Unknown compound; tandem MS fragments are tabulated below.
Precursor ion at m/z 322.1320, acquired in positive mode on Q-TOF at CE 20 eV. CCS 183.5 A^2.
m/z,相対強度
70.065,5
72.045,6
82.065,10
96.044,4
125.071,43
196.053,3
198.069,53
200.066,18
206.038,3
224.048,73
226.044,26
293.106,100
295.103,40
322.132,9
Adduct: [M+H]+
Formula: C16H20ClN3O2
Smiles: O=C(NC1C2CNCC21)N1CCOC(c2ccc(Cl)cc2)C1
